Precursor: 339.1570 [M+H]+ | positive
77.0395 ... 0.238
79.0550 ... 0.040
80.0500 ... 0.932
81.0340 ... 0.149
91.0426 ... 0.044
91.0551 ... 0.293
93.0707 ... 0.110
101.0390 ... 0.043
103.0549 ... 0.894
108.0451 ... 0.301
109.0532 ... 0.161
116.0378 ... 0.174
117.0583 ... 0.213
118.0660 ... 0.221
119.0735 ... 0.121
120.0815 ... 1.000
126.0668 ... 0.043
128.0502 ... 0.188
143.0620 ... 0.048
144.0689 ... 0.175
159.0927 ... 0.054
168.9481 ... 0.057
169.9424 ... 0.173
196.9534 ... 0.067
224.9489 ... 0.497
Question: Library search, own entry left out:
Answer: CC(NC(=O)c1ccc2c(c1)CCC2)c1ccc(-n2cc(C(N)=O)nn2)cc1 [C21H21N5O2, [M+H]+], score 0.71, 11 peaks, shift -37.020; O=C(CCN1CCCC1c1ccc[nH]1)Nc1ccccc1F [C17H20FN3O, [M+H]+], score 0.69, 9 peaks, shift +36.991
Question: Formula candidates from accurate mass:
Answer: C15H27ClO6 (+0.3 ppm), C17H18N6O2 (+1.8 ppm), C17H26N2OS2 (+3.2 ppm); 56 CHNOPSFCl formulas within 10 ppm
Question: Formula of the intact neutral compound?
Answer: C17H18N6O2
Question: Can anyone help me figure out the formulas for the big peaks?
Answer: 120.0815 C8H10N+; 103.0549 C8H7+; 80.0500 C5H6N+
Question: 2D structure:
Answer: Cc1nnnn1C(Cc1ccccc1)C(=O)NCc1cccc(=O)[nH]1
Question: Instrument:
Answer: Bruker timsTOF Pro 2
Question: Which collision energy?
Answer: 60 eV
Question: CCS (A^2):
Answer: 173.9
